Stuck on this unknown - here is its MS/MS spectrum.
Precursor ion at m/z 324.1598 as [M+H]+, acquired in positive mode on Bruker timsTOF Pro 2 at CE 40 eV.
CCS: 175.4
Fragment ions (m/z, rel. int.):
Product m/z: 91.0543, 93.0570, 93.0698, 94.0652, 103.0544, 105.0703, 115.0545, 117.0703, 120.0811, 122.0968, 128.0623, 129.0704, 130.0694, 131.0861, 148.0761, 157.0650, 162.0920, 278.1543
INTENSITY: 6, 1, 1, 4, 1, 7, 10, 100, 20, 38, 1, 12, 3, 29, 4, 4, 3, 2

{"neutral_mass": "323.1521", "precursor_ion": "C20H22NO3+", "fragments": "131.0861 C10H11+, 129.0704 C10H9+, 122.0968 C8H12N+, 120.0811 C8H10N+, 117.0703 C9H9+, 115.0545 C9H7+, 105.0703 C8H9+, 91.0543 C7H7+", "formula": "C20H21NO3", "smiles": "CC(C(=O)O)c1cccc(NC(=O)CC2CCc3ccccc32)c1", "name": "2-{3-[2-(2,3-dihydro-1H-inden-1-yl)acetamido]phenyl}propanoic acid"}
